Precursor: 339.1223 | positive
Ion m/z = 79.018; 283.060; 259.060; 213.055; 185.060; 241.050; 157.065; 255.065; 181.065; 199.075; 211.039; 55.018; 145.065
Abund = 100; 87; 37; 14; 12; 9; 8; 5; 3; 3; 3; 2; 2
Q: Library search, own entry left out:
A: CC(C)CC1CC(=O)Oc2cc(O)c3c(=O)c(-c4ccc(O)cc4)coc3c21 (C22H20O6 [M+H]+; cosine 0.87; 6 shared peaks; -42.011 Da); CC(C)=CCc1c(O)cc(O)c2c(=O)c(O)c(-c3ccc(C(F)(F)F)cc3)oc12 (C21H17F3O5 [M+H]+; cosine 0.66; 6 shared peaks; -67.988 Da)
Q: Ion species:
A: [M+H]+
Q: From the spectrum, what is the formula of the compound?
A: C20H18O5
Q: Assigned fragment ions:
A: 283.060 C16H11O5+, 255.065 C15H11O4+, 241.050 C14H9O4+, 213.055 C13H9O3+, 185.060 C12H9O2+
Q: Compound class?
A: Phenylpropanoids and polyketides / Isoflavonoids
Q: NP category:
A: Shikimates and Phenylpropanoids; Isoflavonoids
Q: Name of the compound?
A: Lupiwighteone
Q: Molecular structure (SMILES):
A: CC(C)=CCc1c(O)cc(O)c2c(=O)c(-c3ccc(O)cc3)coc12
Q: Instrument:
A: Orbitrap ID-X
Q: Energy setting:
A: NCE 60%
